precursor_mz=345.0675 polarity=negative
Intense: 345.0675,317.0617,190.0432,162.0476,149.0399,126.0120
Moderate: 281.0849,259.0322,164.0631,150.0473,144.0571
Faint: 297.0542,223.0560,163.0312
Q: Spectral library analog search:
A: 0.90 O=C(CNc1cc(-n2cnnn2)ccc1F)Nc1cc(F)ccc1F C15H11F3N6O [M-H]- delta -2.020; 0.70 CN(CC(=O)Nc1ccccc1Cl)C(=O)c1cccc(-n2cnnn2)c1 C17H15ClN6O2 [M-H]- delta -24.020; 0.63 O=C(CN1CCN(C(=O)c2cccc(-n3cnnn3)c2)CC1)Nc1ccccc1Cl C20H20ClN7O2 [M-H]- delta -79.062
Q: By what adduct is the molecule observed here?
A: [M-H]-
Q: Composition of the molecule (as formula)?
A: C15H12ClFN6O
Q: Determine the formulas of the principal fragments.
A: 163.0312 C8H4FN2O-; 126.0120 C6H5ClN-
Q: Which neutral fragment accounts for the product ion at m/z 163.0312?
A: C7H7ClN4
Q: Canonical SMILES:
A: O=C(CNc1cc(-n2cnnn2)ccc1F)Nc1ccccc1Cl
Q: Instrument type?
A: Bruker timsTOF Pro 2
Q: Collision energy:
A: 20 eV
Q: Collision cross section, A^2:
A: 179.5
